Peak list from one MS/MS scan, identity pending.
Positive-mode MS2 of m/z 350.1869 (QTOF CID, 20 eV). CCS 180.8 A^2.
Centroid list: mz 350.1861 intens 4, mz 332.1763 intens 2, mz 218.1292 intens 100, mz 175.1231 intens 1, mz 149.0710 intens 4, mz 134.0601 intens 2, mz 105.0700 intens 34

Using [M+H]+, the arithmetic 350.1869 - 1.0073 gives 349.1796 Da for M.
Mass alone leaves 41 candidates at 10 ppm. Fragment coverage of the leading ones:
C12H25FN7O2P +1.4 ppm, 100%
C21H23N3O2 +1.7 ppm, 100%
C11H21F2N9O2 +2.9 ppm, 100%
Fragment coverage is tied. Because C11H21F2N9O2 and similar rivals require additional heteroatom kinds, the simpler C21H23N3O2 is chosen (+1.7 ppm; RDBE 12).
Subformula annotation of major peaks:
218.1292 C12H16N3O+, loss of C9H8O
105.0700 C8H9+, loss of C13H15N3O2
It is N-{2-methyl-6-[3-(propan-2-yl)-1,2,4-oxadiazol-5-yl]phenyl}-2-(2-methylphenyl)acetamide, C21H23N3O2; SMILES string Cc1ccccc1CC(=O)Nc1c(C)cccc1-c1nc(C(C)C)no1.
